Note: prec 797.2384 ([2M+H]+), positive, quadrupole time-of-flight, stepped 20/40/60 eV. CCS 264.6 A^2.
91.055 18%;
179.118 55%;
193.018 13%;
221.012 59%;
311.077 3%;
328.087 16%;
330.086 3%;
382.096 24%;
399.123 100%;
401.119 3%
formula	C20H19ClN4O3
precursor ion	C40H39Cl2N8O6+
diagnostic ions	91.055 = benzyl/tropylium
name	3-[N-benzyl-2-(7-chloro-4-oxo-3,4-dihydroquinazolin-3-yl)acetamido]propanamide
smiles	NC(=O)CCN(Cc1ccccc1)C(=O)Cn1cnc2cc(Cl)ccc2c1=O
